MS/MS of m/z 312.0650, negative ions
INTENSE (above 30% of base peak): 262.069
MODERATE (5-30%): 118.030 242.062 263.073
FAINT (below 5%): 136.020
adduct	[M-H]-
neutral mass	313.0726
formula	C15H11F4NO2
fragments	262.069 C14H10F2NO2-, 242.062 C14H9FNO2-, 136.020 C7H3FNO-, 118.030 C7H4NO-
smiles	O=C(NCc1ccc(F)cc1F)c1ccccc1OC(F)F
instrument	Bruker timsTOF Pro 2
collision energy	20 eV
ccs	174.0
